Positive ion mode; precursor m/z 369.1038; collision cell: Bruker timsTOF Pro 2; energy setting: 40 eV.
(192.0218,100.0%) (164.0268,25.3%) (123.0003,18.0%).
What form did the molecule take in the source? [M+H]+
Candidate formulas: C12H18F2N4O5S (-0.2 ppm), C14H24O7S2 (+0.5 ppm), C17H21ClN2O3S (+1.0 ppm), C13H20ClF2N4O2P (-4.1 ppm); 145 CHNOPSFCl formulas within 10 ppm
Elemental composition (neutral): C17H21ClN2O3S
Index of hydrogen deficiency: 8
Which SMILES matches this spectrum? CCCN(C(=O)c1c(Cl)c2ccccc2n1C)C1CCS(=O)(=O)C1
